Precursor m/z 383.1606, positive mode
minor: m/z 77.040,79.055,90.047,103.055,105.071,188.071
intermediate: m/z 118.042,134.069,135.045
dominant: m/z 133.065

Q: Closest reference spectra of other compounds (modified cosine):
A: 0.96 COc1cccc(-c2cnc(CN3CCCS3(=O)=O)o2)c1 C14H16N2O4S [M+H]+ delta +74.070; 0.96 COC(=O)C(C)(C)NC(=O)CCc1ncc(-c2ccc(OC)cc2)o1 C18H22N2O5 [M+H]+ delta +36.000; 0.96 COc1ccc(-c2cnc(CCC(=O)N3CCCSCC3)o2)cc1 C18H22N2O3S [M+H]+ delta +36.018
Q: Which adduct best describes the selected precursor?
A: [M+H]+
Q: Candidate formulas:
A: C21H22N2O5 (+1.2 ppm), C13H23F5N2O5 (+1.6 ppm), C9H19F5N8O3 (+8.6 ppm), C11H25F3N4O5S (+9.3 ppm); 110 CHNOPSFCl formulas within 10 ppm
Q: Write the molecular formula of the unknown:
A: C21H22N2O5
Q: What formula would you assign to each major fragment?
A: 188.071 C11H10NO2+; 135.045 C8H7O2+; 118.042 C8H6O+; 90.047 C7H6+; 79.055 C6H7+; 77.040 C6H5+
Q: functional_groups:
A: amide, alcohol, methoxy, benzene ring
Q: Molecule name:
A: N-(2-hydroxypropyl)-3-{[5-(4-methoxyphenyl)-1,3-oxazol-2-yl]methoxy}benzamide
Q: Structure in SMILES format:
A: COc1ccc(-c2cnc(COc3cccc(C(=O)NCC(C)O)c3)o2)cc1
Q: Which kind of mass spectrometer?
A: Bruker timsTOF Pro 2
Q: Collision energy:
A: 60 eV
Q: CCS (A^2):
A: 197.3
